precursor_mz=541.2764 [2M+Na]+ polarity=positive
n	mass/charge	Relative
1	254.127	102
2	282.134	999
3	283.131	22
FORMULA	C13H17N5O
PRECURSOR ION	C26H34N10NaO2+
SMILES	n12cc(C(=O)N3CCC(C)CC3C)ccc1nnn2
NAME	2,4-dimethyl-1-{[1,2,3,4]tetrazolo[1,5-a]pyridine-6-carbonyl}piperidine
INSTRUMENT	Bruker timsTOF Pro 2
COLLISION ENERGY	20 eV
CCS	238.9
